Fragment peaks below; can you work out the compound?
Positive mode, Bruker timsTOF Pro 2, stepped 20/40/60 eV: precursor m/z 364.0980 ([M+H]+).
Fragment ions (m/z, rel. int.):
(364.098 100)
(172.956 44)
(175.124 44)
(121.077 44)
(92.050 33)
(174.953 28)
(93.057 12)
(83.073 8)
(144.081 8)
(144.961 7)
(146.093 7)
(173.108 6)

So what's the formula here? C18H19Cl2N3O. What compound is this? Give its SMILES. O=C(NC1CCN(Cc2ccccn2)CC1)c1ccc(Cl)cc1Cl.
